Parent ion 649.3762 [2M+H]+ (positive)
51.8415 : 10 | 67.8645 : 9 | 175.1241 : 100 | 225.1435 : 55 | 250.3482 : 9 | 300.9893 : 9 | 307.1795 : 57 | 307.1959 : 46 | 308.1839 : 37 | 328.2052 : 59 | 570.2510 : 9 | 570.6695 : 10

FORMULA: C20H24N2O2
SMILES: C1CC(O)(Cc2ccccn2)CCN1C(=O)c1ccc(C)c(C)c1
INSTRUMENT: Bruker timsTOF Pro 2
COLLISION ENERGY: 40 eV
CCS: 261.9
